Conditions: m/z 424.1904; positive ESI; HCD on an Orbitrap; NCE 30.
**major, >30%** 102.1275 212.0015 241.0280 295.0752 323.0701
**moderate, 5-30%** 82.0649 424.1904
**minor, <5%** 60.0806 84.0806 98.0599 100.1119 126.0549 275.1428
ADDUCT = [M+H]+
NEUTRAL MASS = 423.1828
PRECURSOR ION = C20H30N3O5S+
FRAGMENTS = 323.0701 C14H15N2O5S+, 295.0752 C13H15N2O4S+, 241.0280 C9H9N2O4S+, 212.0015 C8H6NO4S+, 102.1275 C6H16N+, 82.0649 C5H8N+
FORMULA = C20H29N3O5S
RDBE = 8
GROUPS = amide; lactam; sulfonamide; benzene ring; piperidine
SMILES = C1Oc2ccc(S(=O)(=O)N3CCC(C(=O)N(CCC)CCC)CC3)cc2NC1=O
